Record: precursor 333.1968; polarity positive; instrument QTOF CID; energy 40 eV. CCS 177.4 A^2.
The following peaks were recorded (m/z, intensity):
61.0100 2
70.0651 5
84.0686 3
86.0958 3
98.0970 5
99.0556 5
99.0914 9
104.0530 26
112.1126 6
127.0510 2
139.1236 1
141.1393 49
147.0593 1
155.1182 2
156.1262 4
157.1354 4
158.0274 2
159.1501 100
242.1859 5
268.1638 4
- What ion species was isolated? [M+H]+
- Top-ranked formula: C14H28N4O3S
- Inferred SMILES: CCC(O)CN1CCN(C(=O)C(CCSC)NC(N)=O)CC1
